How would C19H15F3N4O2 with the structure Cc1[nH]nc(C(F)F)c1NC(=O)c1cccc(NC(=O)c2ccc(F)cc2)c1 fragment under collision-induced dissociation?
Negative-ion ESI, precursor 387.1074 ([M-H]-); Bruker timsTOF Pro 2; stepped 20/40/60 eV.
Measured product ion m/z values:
(158.024; 3), (223.062; 2) (C12H7N4O-), (224.071; 3) (C14H10NO2-), (251.058; 4) (C13H7N4O2-)
(254.062; 15), (347.096; 100) (C19H12FN4O2-), (367.101; 2) (C19H13F2N4O2-)
